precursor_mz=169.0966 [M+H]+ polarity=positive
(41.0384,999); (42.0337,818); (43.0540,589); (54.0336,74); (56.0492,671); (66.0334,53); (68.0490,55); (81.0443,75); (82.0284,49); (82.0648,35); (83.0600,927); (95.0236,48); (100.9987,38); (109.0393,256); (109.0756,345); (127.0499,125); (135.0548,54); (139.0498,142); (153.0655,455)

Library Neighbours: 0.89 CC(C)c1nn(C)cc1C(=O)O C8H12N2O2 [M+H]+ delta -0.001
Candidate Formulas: C8H12N2O2 (-3.3 ppm)
Formula: C8H12N2O2
Precursor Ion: C8H13N2O2+
Groups: carboxylic acid, pyrazole
Smiles: CC(C)c1cc(C(=O)O)n(C)n1
Instrument: Orbitrap ID-X
Collision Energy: 60% (normalized)
